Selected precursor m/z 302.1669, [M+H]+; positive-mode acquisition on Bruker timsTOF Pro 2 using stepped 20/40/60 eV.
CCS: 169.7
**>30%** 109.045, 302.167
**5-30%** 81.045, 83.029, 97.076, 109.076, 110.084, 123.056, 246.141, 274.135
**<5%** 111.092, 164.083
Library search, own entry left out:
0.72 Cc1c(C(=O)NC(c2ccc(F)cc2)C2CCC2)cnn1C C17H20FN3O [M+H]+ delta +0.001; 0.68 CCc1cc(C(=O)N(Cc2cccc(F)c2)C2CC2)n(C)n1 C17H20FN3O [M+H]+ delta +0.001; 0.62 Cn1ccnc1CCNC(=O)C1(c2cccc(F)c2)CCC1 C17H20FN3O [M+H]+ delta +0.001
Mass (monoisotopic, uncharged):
301.1590
Provide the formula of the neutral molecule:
C17H20FN3O
The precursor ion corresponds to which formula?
C17H21FN3O+
Structure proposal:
Cc1cc(C(=O)N(Cc2ccccc2F)C2CCC2)n(C)n1
